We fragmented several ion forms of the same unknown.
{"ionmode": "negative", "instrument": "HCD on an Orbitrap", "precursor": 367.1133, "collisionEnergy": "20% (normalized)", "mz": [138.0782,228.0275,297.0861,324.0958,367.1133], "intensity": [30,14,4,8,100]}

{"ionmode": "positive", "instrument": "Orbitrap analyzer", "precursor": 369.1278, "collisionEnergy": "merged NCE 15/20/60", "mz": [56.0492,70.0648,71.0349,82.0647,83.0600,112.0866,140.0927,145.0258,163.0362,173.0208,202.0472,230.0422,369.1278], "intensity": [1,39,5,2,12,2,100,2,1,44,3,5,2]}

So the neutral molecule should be 368.1206 from 367.1133 as [M-H]-, 368.1205 from 369.1278 as [M+H]+.
Anyone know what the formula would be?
C15H15F3N6O2
Annotated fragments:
from the [M+H]+ precursor, 173.0208 C8H4F3O+; 140.0927 C5H10N5+; 83.0600 C4H7N2+; 71.0349 CH3N4+; 70.0648 C4H8N+
Can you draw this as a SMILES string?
O=C(CNC(=O)c1ccc(C(F)(F)F)cc1)N1CCCC1c1nn[nH]n1
